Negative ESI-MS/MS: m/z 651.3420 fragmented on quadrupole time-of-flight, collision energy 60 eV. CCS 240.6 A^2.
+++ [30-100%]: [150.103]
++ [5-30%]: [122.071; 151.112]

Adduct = [2M-H]-
Neutral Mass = 326.1743
Precursor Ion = C36H43N8O4-
Formula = C18H22N4O2
Rdbe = 10
Smiles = Cn1c(CN2Cc3ccccc3C(C(=O)O)C2)nnc1C1CCC1
